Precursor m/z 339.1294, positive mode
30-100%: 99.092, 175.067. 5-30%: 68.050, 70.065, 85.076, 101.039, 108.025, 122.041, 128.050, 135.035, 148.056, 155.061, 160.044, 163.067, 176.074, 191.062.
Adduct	[M+H]+
Neutral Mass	338.1213
Candidate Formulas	C15H19FN4O2S (+2.5 ppm), C13H21F2N2O4P (+4.2 ppm), C18H18N4OS (+5.9 ppm), C8H22ClF2N6O2P (+6.7 ppm), C13H23ClN2O6 (-6.9 ppm); 72 CHNOPSFCl formulas within 10 ppm
Formula	C15H19FN4O2S
Groups	secondary amine, sulfonamide, benzene ring, pyrazole, aryl fluoride
Smiles	Cc1cnn(-c2ccc(S(=O)(=O)N3CCCNCC3)cc2F)c1
Instrument	Bruker timsTOF Pro 2
Collision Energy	60 eV
Ccs	183.1
